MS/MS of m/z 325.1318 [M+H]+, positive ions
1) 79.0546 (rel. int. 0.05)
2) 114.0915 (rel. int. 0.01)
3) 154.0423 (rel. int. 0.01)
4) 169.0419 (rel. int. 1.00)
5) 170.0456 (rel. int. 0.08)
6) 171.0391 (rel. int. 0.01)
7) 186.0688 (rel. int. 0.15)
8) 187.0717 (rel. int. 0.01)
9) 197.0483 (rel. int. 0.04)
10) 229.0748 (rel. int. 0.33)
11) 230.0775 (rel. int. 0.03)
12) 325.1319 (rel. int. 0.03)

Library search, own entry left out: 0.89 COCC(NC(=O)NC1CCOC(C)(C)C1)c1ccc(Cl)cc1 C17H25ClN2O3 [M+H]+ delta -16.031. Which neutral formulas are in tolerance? C16H21ClN2O3 (+1.4 ppm), C12H22F2N4S2 (-2.7 ppm), C14H17F5N2O (-4.9 ppm), C9H15F3N8O2 (-7.7 ppm); 49 CHNOPSFCl formulas within 10 ppm. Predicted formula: C16H21ClN2O3. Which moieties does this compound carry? alcohol, methoxy, urea, benzene ring, aryl chloride. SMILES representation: COCC(NC(=O)NC1C=CC(CO)C1)c1ccc(Cl)cc1. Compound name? 1-[1-(4-chlorophenyl)-2-methoxyethyl]-3-[(1S,4R)-4-(hydroxymethyl)cyclopent-2-en-1-yl]urea. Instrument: Bruker timsTOF Pro 2. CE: 20 eV. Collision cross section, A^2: 179.3.
